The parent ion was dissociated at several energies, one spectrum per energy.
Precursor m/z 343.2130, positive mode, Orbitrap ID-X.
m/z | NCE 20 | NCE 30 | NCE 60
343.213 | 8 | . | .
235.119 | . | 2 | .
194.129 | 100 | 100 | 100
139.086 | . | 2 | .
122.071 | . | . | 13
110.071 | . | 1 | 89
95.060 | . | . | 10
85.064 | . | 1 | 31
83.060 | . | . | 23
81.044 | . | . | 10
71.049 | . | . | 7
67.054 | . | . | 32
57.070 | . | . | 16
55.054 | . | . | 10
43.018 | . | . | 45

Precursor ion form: [M+H]+
Assign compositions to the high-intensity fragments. 194.129 C10H16N3O+; 122.071 C6H8N3+; 110.071 C5H8N3+; 85.064 C5H9O+; 83.060 C4H7N2+; 81.044 C4H5N2+; 67.054 C5H7+; 57.070 C4H9+
Anyone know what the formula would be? C19H26N4O2
Translate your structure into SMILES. Cc1ccc(NC(=O)C(C)Nc2cnn(CC3CCCO3)c2)cc1C
